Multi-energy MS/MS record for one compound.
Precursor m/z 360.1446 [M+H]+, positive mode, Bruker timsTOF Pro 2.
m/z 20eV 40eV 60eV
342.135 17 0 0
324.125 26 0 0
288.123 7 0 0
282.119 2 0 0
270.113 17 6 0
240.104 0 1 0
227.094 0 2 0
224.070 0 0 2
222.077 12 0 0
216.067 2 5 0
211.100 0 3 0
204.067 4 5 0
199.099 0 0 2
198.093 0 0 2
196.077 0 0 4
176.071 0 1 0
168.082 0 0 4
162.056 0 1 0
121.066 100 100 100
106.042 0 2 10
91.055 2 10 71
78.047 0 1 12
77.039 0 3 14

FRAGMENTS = 342.135 C19H20NO5+, 324.125 C19H18NO4+, 270.113 C16H16NO3+, 222.077 C11H12NO4+, 121.066 C8H9O+, 91.055 C7H7+, 78.047 C6H6+, 77.039 C6H5+
FORMULA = C19H21NO6
SMILES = COc1cccc(COC(C)C(=O)Nc2ccc(OC)cc2C(=O)O)c1
NAME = 5-methoxy-2-{2-[(3-methoxyphenyl)methoxy]propanamido}benzoic acid
